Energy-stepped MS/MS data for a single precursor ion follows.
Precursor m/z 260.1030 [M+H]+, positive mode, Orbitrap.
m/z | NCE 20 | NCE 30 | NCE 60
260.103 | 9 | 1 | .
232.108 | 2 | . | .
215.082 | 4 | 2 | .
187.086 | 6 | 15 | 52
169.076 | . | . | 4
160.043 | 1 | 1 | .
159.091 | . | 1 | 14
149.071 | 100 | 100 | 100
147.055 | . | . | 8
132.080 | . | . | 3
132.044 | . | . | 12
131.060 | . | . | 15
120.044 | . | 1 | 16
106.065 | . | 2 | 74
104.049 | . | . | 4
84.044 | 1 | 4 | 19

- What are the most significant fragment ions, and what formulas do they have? 187.086 C11H11N2O+, 159.091 C10H11N2+, 149.071 C8H9N2O+, 132.044 C8H6NO+, 131.060 C8H7N2+, 120.044 C7H6NO+, 106.065 C7H8N+, 84.044 C4H6NO+
- Chemical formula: C13H13N3O3
- Putative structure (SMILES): Nc1ccc2c(c1)C(=O)N(C1CCC(=O)NC1=O)C2
